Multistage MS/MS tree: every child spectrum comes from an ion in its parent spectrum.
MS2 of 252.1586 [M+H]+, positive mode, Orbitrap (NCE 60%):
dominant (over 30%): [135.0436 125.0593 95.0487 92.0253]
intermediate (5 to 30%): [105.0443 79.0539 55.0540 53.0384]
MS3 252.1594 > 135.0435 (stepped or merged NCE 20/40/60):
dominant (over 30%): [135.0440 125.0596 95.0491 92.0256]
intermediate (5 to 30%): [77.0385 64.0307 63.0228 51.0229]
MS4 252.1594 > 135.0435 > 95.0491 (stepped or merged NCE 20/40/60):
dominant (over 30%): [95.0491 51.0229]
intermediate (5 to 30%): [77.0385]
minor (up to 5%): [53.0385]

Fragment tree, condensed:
C14H22NO3+ -(C6H15NO)-> C8H7O2+ -(C2O)-> C6H7O+
Formula:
C14H21NO3
SMILES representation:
COc1cccc(C(=O)NC(CO)CC(C)C)c1
Identify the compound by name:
N-(1-hydroxy-4-methylpentan-2-yl)-3-methoxybenzamide
